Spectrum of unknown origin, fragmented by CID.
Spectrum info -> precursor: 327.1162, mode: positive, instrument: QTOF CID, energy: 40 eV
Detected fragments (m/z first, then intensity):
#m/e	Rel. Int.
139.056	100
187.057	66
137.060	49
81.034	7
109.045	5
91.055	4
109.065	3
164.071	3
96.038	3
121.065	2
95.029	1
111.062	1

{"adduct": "[M+H]+", "neutral_mass": "326.1078", "formula": "C15H16F2N2O4", "smiles": "COc1ccc(CNC(=O)NCc2ccco2)c(OC(F)F)c1"}
